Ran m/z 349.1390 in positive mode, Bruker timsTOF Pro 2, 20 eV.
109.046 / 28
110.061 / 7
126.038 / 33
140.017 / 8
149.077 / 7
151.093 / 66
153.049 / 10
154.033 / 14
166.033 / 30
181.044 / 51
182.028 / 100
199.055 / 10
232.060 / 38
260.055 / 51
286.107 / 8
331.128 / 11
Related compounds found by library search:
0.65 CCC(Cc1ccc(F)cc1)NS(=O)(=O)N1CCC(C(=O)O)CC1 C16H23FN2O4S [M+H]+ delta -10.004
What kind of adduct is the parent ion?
[M+H]+
What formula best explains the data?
C18H21FN2O2S
What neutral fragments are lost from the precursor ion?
H2O (water) to 331.128
Ring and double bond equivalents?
9
Functional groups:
amide; benzene ring; pyridine; aryl fluoride
2D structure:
Cc1ccc(S(=O)CC(=O)NC(c2ccc(F)cc2)C(C)C)nc1
